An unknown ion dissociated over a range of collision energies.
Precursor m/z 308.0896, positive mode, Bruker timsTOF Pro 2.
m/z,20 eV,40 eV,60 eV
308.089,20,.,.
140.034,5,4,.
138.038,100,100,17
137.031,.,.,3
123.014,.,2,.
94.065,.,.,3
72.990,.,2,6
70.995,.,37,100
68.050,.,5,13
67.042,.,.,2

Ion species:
[M+H]+
Write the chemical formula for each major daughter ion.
138.038 C7H8NS+
Which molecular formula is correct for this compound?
C14H17N3OS2
Tentative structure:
CCCc1cc(O)nc(SCc2csc(C3CC3)n2)n1
